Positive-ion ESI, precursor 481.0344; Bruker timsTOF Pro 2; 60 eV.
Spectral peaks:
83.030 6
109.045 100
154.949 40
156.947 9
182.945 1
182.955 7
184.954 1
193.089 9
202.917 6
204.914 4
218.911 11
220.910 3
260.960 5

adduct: [M+H]+
formula: C19H18BrFN4O3S
name: 4-(3-bromobenzenesulfonyl)-N-{1-[(3-fluorophenyl)methyl]-1H-1,2,4-triazol-3-yl}butanamide
smiles: O=C(CCCS(=O)(=O)c1cccc(Br)c1)Nc1ncn(Cc2cccc(F)c2)n1
